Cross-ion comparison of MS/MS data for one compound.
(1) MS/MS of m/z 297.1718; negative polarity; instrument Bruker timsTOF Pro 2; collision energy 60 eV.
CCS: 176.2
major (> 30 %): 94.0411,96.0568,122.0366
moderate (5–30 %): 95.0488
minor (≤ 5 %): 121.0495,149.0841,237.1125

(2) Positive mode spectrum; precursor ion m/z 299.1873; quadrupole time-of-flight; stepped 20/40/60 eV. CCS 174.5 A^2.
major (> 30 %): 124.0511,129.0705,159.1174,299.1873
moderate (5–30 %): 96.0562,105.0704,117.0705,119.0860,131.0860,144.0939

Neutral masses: 298.1791 from 297.1718 as [M-H]-, 298.1800 from 299.1873 as [M+H]+.
Which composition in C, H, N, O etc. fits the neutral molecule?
C17H22N4O
Major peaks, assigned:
from the [M+H]+ precursor, 159.1174 C12H15+, 144.0939 C11H12+, 129.0705 C10H9+, 124.0511 C5H6N3O+, 96.0562 C4H6N3+
Name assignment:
1-[2-(2,3-dimethylphenyl)pyrrolidin-1-yl]-2-(3-methyl-1H-1,2,4-triazol-5-yl)ethan-1-one
Report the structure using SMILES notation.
Cc1n[nH]c(CC(=O)N2CCCC2c2cccc(C)c2C)n1
